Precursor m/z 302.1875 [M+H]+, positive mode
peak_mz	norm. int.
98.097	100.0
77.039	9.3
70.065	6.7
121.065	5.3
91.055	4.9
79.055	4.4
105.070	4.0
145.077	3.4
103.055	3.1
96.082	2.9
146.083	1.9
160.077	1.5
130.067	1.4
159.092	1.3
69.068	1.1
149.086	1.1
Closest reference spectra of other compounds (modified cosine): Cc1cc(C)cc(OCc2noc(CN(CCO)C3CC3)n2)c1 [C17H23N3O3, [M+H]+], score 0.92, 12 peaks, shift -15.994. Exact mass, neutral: 301.1790. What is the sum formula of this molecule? C17H23N3O2. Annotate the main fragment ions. 98.097 C6H12N+; 77.039 C6H5+; 70.065 C4H8N+. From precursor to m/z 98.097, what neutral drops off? C11H12N2O2. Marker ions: 77.039 = phenyl. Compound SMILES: Cc1cc(C)cc(OCc2noc(CN(C)C3CCC3)n2)c1. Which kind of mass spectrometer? Bruker timsTOF Pro 2. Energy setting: 60 eV. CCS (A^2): 173.2.
